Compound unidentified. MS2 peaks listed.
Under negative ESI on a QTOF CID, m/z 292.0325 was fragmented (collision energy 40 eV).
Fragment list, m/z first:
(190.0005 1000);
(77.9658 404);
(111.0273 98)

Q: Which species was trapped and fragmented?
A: [M-H]-
Q: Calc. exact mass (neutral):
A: 293.0392
Q: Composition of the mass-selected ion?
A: C10H14NO5S2-
Q: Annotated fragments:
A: 190.0005 C6H8NO2S2-; 111.0273 C6H7S-; 77.9658 NO2S-
Q: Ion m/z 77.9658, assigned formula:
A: NO2S-
Q: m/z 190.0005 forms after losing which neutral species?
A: C4H6O3
Q: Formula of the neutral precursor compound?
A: C10H15NO5S2
Q: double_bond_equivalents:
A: 4
Q: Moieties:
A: carboxylic acid, alcohol, sulfonamide, thiophene
Q: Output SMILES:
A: CC(O)(CNS(=O)(=O)c1cc(C)c(C)s1)C(=O)O
